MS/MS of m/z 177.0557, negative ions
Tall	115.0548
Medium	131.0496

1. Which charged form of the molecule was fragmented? [M-H]-
2. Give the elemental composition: C10H10O3
3. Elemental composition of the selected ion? C10H9O3-
4. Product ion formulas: 131.0496 C9H7O-, 115.0548 C9H7-
5. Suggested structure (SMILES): O=C(O)C1(O)Cc2ccccc2C1
6. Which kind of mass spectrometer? Orbitrap ID-X
7. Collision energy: NCE 60
